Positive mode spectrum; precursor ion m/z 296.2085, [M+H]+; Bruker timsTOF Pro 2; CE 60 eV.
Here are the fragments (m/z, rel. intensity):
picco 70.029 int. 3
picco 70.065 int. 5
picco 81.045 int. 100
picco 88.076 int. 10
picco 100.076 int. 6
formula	C14H25N5O2
name	1-[3-methyl-2-(morpholin-4-yl)butyl]-3-[(1H-pyrazol-3-yl)methyl]urea
smiles	CC(C)C(CNC(=O)NCc1cc[nH]n1)N1CCOCC1
